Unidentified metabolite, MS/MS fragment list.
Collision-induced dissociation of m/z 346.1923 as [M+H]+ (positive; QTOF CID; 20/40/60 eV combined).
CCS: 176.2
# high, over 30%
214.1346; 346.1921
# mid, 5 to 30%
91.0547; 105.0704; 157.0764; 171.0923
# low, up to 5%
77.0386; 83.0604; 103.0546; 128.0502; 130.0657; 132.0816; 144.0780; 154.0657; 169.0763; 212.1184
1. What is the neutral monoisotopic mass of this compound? 345.1841
2. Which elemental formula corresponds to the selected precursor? C22H24N3O+
3. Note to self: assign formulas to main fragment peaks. 214.1346 C13H16N3+; 171.0923 C11H11N2+; 105.0704 C8H9+
4. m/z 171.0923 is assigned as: C11H11N2+
5. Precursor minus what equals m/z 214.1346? C9H8O
6. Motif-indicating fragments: 91.0547 = benzyl/tropylium
7. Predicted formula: C22H23N3O
8. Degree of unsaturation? 13
9. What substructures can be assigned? amide; aniline nitrogen; benzene ring; pyridine; piperazine
10. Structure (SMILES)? O=C(CCc1ccccc1)N1CCN(c2cncc3ccccc23)CC1
